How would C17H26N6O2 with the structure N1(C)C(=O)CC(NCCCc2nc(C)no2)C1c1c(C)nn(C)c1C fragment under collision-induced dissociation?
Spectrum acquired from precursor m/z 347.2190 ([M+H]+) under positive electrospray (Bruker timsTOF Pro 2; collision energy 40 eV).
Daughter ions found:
Product m/z	RA	label
316.176	0.12	C16H22N5O2+
232.145	0.11	C13H18N3O+
206.130	0.08	C11H16N3O+
177.103	0.09	C10H13N2O+
175.087	0.08	C10H11N2O+
164.119	0.11	C9H14N3+
149.108	0.28	C9H13N2+
147.092	0.37	C9H11N2+
125.072	0.25	C6H9N2O+
123.092	1.00	C7H11N2+
111.092	0.12	C6H11N2+
96.045	0.22	C5H6NO+
CCS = 183.1
